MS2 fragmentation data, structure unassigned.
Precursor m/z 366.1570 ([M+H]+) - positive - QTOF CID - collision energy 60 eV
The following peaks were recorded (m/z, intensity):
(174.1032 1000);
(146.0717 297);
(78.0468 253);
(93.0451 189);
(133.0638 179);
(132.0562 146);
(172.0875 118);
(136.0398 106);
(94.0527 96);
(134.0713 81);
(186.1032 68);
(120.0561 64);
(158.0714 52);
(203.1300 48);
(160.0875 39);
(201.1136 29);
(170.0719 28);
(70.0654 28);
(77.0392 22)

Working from [M+H]+: M = 366.1570 - 1.0073 = 365.1497 Da.
Candidate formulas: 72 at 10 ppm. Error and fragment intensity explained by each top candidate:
C16H20FN5O4 -0.6 ppm, 100%
C17H24N3O4P -2.0 ppm, 100%
C19H19N5O3 +2.6 ppm, 100%
Tied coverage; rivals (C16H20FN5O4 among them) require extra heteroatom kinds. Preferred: C19H19N5O3, +2.6 ppm, RDBE 13.
Candidate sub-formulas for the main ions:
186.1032 C11H12N3+, loss of C8H8N2O3
174.1032 C10H12N3+, loss of C9H8N2O3
172.0875 C10H10N3+, loss of C9H10N2O3
146.0717 C8H8N3+, loss of C11H12N2O3
136.0398 C7H6NO2+, loss of C12H14N4O
134.0713 C7H8N3+, loss of C12H12N2O3
132.0562 C7H6N3+, loss of C12H14N2O3
120.0561 C6H6N3+, loss of C13H14N2O3
78.0468 C6H6+, loss of C13H14N5O3
The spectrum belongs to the C19H19N5O3 compound O=C(Cc1ccccc1[N+](=O)[O-])N1CCCC(c2nnc3ccccn23)C1.
